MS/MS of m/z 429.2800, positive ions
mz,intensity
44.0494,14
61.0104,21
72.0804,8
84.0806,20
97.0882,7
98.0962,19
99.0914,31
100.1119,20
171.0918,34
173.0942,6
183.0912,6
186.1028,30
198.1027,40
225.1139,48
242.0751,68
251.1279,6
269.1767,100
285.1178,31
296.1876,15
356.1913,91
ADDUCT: [M+H]+
CANDIDATE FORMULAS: C19H39ClF2N4O2 (-0.6 ppm), C23H36N6S (+1.2 ppm), C22H41ClN4S (-3.1 ppm), C17H38F2N6O2S (-4.2 ppm), C20H42F2N2OS2 (+4.8 ppm); 30 CHNOPSFCl formulas within 5 ppm
FORMULA: C23H36N6S
NEUTRAL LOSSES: C4H11N (diethylamine) to 356.1913
CLASS: Organoheterocyclic compounds > Diazinanes > Piperazines
NAME: D-I03
SMILES: CCN(CC)CCNC(=S)Nc1ccc2nc(N3CCN(CC)CC3)cc(C)c2c1
INSTRUMENT: Orbitrap ID-X
COLLISION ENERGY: NCE 60%
